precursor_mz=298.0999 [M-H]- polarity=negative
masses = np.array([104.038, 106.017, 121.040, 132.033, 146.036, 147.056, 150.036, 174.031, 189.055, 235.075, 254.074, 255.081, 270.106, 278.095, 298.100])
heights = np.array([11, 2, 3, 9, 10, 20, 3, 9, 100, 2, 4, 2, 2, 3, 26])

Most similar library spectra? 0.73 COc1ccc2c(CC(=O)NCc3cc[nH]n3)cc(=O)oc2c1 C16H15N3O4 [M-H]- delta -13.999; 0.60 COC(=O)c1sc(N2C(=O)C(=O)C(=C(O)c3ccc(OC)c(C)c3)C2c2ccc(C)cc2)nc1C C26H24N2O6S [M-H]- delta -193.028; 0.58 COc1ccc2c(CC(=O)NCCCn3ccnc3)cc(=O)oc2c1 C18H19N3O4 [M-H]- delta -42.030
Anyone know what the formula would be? C16H14FN3O2
Compound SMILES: Cn1cc(C(=O)NCc2cccc(F)c2)c(-c2ccoc2)n1
MS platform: Bruker timsTOF Pro 2
CE: 20/40/60 eV combined
CCS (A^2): 173.1
